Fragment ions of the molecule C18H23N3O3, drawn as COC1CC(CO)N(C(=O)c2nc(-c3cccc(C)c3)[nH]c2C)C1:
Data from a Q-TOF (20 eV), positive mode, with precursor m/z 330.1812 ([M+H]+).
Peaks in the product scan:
strong (>30%): 330.1819 [C18H24N3O3+] 199.0871 [C12H11N2O+] 217.0981
medium (5-30%): 132.1023 [C6H14NO2+] 114.0918 [C6H12NO+] 312.1720 [C18H22N3O2+]
